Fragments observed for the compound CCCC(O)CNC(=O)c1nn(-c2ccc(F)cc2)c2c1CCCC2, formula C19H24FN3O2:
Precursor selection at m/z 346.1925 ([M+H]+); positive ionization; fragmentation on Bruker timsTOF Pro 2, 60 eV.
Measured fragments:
>30%: 95.0296 [C6H4F+], 122.0406, 173.0522 [C10H6FN2+], 243.0939 [C14H12FN2O+]
5-30%: 135.0490, 148.0568, 160.0569, 161.0574, 174.0643, 186.0667 [C10H8N3O+], 187.0682 [C11H8FN2+], 188.0865, 200.0753 [C12H9FN2+], 215.0627 [C12H8FN2O+], 215.0981 [C13H12FN2+]
<5%: 199.0691 [C12H8FN2+]
